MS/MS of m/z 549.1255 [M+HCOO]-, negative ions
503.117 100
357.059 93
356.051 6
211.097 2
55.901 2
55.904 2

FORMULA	C24H24O12
CLASS	Phenylpropanoids and polyketides > Flavonoids > Flavonoid glycosides
GROUPS	ester; phenol; alcohol; methoxy; glycoside; benzene ring
SMILES	COc1cc(O)c2c(=O)c(OC3OC(C)C(O)C(O)C3O)c(-c3ccc(O)cc3)oc2c1OC(C)=O
INSTRUMENT	Orbitrap ID-X
COLLISION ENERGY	NCE 20
